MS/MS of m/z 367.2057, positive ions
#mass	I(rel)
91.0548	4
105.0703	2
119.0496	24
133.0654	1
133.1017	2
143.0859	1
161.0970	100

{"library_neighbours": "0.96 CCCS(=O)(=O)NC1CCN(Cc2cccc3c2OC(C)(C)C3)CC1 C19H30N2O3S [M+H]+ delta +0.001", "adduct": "[M+H]+", "candidate_formulas": "C19H30N2O3S (+1.9 ppm), C14H31ClN6OS (+4.3 ppm), C12H24F6N6 (+4.8 ppm), C16H32Cl2N4O (+8.5 ppm), C18H29F3O4 (-9.2 ppm); 49 CHNOPSFCl formulas within 10 ppm", "formula": "C19H30N2O3S", "precursor_ion": "C19H31N2O3S+", "fragments": "161.0970 C11H13O+; 119.0496 C8H7O+; 91.0548 C7H7+", "diagnostic_ions": "91.0548 = benzyl/tropylium", "smiles": "CCCS(=O)(=O)N1CCC(NCc2cccc3c2OC(C)(C)C3)CC1", "name": "N-[(2,2-dimethyl-2,3-dihydro-1-benzofuran-7-yl)methyl]-1-(propane-1-sulfonyl)piperidin-4-amine", "instrument": "Bruker timsTOF Pro 2", "collision_energy": "40 eV", "ccs": "187.1"}
